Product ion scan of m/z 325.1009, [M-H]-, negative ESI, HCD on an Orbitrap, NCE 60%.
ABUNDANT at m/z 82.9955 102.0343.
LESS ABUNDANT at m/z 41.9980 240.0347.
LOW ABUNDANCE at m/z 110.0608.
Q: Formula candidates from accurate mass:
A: C13H18F4N2OS (+1.8 ppm), C18H18N2O2S (-2.2 ppm), C10H20ClFN6OS (-3.1 ppm), C18H15F5 (-3.7 ppm), C11H18N8S2 (-4.3 ppm); 32 CHNOPSFCl formulas within 5 ppm
Q: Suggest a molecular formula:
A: C18H18N2O2S
Q: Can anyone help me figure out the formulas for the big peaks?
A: 110.0608 C6H8NO-; 102.0343 C7H4N-; 82.9955 C4H3S-; 41.9980 CNO-
Q: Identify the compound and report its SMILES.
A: c1cc(C#N)cc(C(=O)NC(c2cccs2)C2CCOCC2)c1
Q: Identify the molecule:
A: 3-cyano-N-[(oxan-4-yl)(thiophen-2-yl)methyl]benzamide
